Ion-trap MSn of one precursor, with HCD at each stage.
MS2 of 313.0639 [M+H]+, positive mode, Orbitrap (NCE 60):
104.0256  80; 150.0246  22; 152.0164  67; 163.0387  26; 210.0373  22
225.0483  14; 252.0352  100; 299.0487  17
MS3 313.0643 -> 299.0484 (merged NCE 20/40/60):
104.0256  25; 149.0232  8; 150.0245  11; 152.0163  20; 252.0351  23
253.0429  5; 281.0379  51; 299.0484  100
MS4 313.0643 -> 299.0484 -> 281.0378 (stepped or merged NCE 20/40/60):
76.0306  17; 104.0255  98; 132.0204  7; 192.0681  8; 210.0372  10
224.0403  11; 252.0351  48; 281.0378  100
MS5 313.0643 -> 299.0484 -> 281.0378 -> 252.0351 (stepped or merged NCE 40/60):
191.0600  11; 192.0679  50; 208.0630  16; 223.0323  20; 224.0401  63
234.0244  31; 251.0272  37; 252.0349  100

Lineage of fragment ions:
C16H13N2O3S+ -(CH2)-> C15H11N2O3S+ -(H2O)-> C15H9N2O2S+ -(CHO)-> C14H8N2OS+
1. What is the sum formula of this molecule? C16H12N2O3S
2. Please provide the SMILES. COC(=O)c1ccc(C(=O)Nc2ccc3scnc3c2)cc1
